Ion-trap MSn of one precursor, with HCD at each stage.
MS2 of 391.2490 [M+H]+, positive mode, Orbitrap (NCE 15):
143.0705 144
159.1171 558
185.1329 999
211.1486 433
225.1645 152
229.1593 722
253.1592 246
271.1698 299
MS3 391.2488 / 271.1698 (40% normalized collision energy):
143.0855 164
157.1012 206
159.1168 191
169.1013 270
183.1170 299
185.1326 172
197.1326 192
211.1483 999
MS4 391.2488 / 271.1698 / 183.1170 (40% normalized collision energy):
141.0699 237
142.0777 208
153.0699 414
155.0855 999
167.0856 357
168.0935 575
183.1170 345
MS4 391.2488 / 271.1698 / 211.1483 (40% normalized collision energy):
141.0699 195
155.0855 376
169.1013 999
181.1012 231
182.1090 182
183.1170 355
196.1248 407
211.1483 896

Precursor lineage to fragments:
C23H35O5+, minus C5H12O3 gives C18H23O2+, minus C4H8O2 gives C14H15+
C23H35O5+, minus C5H12O3 gives C18H23O2+, minus C2H4O2 gives C16H19+
Composition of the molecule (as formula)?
C23H34O5
Class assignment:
Lactones / Delta valerolactones
State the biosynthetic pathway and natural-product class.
Polyketides / Cyclic polyketides
Molecule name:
Mevastatin
Structure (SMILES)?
CCC(C)C(=O)OC1CCC=C2C=CC(C)C(CCC3CC(O)CC(=O)O3)C21
Literature-reported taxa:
Penicillium javanicum, Penicillium citrinum and 1 more
